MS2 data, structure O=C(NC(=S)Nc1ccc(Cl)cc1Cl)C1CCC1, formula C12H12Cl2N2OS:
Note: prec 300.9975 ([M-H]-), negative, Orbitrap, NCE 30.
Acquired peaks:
# Low abundance (<5%)
182.9778; 265.0196; 242.0141; 41.9980; 115.0217
# Less abundant (5-30%)
159.9717; 184.9669; 57.9751; 201.9279
# Abundant (>30%)
98.0604
